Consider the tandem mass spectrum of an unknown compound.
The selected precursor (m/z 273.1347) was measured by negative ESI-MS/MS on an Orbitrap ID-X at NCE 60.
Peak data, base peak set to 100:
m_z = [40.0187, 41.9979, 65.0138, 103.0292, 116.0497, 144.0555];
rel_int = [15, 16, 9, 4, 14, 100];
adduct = [M-H]-
neutral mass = 274.1430
precursor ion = C14H17N4O2-
fragments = 144.0555 C8H6N3-; 65.0138 C3HN2-; 41.9979 CNO-; 40.0187 C2H2N-
diagnostic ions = 41.9979 = cyanate
formula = C14H18N4O2
rdbe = 8
groups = amide, alcohol, pyridine, pyrazole
smiles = CC(C)C(CO)NC(=O)c1cc(-c2ccncc2)n[nH]1
